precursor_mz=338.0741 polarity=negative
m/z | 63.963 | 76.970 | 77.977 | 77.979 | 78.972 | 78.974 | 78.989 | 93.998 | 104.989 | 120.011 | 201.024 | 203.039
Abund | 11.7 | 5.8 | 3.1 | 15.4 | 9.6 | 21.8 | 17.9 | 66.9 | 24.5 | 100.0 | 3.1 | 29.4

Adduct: [M-H]-
Formula: C15H18ClN3O2S
Fragments: 203.039 C11H8ClN2-, 120.011 C3H6NO2S-, 104.989 C2H3NO2S-, 93.998 CH4NO2S-, 78.974 HNO2S-, 77.979 CH2O2S-, 76.970 CHO2S-, 63.963 O2S-
Smiles: CS(=O)(=O)NC1CCN(c2ccnc3cc(Cl)ccc23)CC1
Instrument: Bruker timsTOF Pro 2
Collision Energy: 60 eV
Ccs: 182.5
